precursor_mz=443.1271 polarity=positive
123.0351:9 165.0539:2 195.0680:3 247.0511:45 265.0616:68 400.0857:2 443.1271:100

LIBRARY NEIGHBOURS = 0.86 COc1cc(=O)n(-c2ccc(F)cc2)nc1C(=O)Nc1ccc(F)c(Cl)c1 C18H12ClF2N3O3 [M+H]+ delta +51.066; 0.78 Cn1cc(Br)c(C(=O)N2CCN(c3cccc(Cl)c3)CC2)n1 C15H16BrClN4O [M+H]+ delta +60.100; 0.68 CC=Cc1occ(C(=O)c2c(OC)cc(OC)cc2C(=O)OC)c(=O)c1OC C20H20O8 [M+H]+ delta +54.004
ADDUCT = [M+H]+
NEUTRAL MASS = 442.1208
CANDIDATE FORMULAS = C18H25ClF2O8 (-1.8 ppm), C15H31Cl2F2N2O2PS (+2.1 ppm), C22H20ClFN4O3 (-2.2 ppm), C16H28Cl2N4O4S (-2.3 ppm), C14H21ClF2N6O6 (+4.3 ppm); 153 CHNOPSFCl formulas within 5 ppm
FORMULA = C22H20ClFN4O3
PRECURSOR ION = C22H21ClFN4O3+
GROUPS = amide, methoxy, aniline nitrogen, benzene ring, piperazine, aryl fluoride, aryl chloride
SMILES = COc1cc(=O)n(-c2ccc(F)cc2)nc1C(=O)N1CCN(c2cccc(Cl)c2)CC1
INSTRUMENT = Orbitrap ID-X
COLLISION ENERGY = NCE 20
